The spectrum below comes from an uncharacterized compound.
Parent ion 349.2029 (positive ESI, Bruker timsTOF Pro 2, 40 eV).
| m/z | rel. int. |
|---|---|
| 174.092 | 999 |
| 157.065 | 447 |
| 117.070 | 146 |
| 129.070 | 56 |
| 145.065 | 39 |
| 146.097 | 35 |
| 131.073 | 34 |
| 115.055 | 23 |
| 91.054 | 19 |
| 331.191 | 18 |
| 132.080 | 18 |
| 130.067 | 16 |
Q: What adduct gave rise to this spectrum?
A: [M+H]+
Q: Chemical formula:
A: C21H24N4O
Q: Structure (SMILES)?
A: CCCn1c(NC(=O)c2ccc3c(c2)CCNCC3)nc2ccccc21
